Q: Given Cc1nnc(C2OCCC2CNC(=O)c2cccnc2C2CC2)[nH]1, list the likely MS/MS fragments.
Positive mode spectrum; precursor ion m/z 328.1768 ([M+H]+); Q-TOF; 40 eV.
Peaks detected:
146.0604 100
118.0653 44
166.0979 40
136.0875 22
117.0577 19
91.0544 10
175.0872 9
148.0874 8
